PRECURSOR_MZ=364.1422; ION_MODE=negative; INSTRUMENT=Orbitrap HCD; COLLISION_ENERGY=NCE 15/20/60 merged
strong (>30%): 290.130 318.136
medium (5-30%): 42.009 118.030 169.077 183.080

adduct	[M+HCOO]-
formula	C18H17N5O
groups	methoxy, benzene ring, indole
smiles	COc1ccc(-n2nnnc2-c2c[nH]c3c(C)c(C)ccc23)cc1
